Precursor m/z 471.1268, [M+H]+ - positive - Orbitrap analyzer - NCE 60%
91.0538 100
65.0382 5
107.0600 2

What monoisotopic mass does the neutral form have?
470.1202
Molecular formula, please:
C23H17F3N4O4
Ion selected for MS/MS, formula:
C23H18F3N4O4+
Major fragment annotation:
91.0538 C7H7+; 65.0382 C5H5+
Connectivity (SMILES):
O=C(Cn1c(=O)n(Cc2ccccc2)c(=O)c2ncccc21)Nc1ccc(OC(F)(F)F)cc1
